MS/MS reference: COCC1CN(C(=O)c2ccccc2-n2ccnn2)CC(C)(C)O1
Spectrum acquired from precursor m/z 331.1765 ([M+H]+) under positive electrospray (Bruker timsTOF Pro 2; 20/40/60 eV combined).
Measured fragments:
<peaks>
[331.177:0.084]
[303.171:0.594]
[188.107:0.041]
[184.134:0.044]
[172.051:0.213]
[146.061:0.258]
[144.045:0.503]
[118.065:0.043]
[116.050:1.000]
[104.026:0.052]
[91.055:0.044]
[89.039:0.227]
[77.039:0.047]
</peaks>
Ion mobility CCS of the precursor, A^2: 175.8
